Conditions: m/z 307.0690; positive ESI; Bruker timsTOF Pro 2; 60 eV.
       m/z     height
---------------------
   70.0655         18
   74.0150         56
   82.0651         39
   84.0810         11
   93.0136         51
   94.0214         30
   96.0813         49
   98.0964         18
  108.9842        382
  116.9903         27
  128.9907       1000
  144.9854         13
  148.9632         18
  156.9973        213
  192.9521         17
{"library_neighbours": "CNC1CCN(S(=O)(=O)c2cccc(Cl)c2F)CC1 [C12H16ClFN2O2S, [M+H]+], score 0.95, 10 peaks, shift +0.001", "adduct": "[M+H]+", "neutral_mass": "306.0605", "formula": "C12H16ClFN2O2S", "smiles": "CNCC1CCCN1S(=O)(=O)c1cccc(Cl)c1F"}
